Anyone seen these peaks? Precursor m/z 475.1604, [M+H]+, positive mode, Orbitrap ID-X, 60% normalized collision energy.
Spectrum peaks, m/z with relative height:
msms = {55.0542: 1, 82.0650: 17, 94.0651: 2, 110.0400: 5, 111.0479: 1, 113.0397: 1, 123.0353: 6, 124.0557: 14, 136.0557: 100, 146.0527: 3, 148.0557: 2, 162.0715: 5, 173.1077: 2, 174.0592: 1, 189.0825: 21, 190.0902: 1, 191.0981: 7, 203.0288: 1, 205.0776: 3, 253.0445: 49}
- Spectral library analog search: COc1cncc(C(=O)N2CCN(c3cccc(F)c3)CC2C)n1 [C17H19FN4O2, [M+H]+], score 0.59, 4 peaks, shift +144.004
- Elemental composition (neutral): C23H24F2N4O3S
- Assign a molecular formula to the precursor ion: C23H25F2N4O3S+
- Annotated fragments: 191.0981 C11H12FN2+, 189.0825 C11H10FN2+, 162.0715 C10H9FN+, 136.0557 C8H7FN+, 124.0557 C7H7FN+, 110.0400 C6H5FN+, 82.0650 C5H8N+
- Inferred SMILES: Cc1nn(-c2ccc(F)cc2)c(C)c1S(=O)(=O)N1CCC(C(=O)Nc2ccccc2F)CC1
- Give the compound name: N-(2-fluorophenyl)-1-{[1-(4-fluorophenyl)-3,5-dimethyl-1H-pyrazol-4-yl]sulfonyl}piperidine-4-carboxamide
